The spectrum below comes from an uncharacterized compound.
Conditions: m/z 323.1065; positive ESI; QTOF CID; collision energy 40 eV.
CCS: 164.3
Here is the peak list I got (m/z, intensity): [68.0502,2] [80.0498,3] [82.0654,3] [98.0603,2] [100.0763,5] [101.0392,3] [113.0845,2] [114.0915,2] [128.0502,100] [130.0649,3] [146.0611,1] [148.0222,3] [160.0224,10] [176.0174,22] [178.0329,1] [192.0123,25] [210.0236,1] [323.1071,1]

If [M+H]+ is correct, the neutral compound is 323.1065 - 1.0073 = 322.0992 Da.
Only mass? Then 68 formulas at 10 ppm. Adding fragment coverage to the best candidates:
C13H12F2N6O2 +0.8 ppm, 65%
C15H18N2O4S +1.5 ppm, 98%
C16H14N6S -2.6 ppm, 66%
Alternative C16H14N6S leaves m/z 192.0123 unexplained; C15H18N2O4S annotates it as C9H6NO2S+.
The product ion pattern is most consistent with C15H18N2O4S (mass error +1.5 ppm, RDBE 8).
The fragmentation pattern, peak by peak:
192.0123 C9H6NO2S+, loss of C6H13NO2
176.0174 C9H6NOS+, loss of C6H13NO3
128.0502 C9H6N+, loss of C6H13NO4S
100.0763 C5H10NO+, loss of C10H9NO3S
Fragment-to-structure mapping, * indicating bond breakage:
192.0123 *S(=O)(=O)c1cccc2cccnc12
128.0502 *c1cccc2cccnc12
Everything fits [(2S,4S)-4-methoxy-1-(quinoline-8-sulfonyl)pyrrolidin-2-yl]methanol, C15H18N2O4S, SMILES c1ccc2cccnc2c1S(=O)(=O)N1CC(OC)CC1CO.
